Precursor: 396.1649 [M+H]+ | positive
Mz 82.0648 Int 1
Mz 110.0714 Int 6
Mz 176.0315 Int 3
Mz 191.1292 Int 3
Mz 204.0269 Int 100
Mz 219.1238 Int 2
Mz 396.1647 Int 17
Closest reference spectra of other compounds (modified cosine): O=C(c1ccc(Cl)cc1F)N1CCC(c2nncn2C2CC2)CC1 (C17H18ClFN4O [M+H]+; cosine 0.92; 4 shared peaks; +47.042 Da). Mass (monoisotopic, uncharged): 395.1569. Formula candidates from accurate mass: C18H20F3N5O2 (+1.8 ppm), C11H25F4N7S2 (+6.9 ppm), C15H30ClF3NO3P (-7.0 ppm); 103 CHNOPSFCl formulas within 10 ppm. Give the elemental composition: C18H20F3N5O2. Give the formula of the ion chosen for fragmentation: C18H21F3N5O2+. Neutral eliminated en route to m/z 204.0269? C10H16N4. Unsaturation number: 10. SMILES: O=C(c1ccc(OCC(F)(F)F)nc1)N1CCC(c2nnc3n2CCC3)CC1. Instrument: Bruker timsTOF Pro 2. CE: 40 eV. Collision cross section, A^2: 194.3.
